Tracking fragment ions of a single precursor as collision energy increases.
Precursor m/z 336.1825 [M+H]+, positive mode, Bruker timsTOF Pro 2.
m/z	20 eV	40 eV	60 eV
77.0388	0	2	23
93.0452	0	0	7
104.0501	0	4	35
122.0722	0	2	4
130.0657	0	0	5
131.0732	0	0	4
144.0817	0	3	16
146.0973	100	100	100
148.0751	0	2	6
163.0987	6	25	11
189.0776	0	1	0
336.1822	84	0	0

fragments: 163.0987 C8H11N4+, 146.0973 C10H12N+, 144.0817 C10H10N+, 104.0501 C7H6N+, 77.0388 C6H5+
formula: C19H21N5O
smiles: Cc1nn(C)c2ncc(NC(=O)C3CCCN3c3ccccc3)cc12
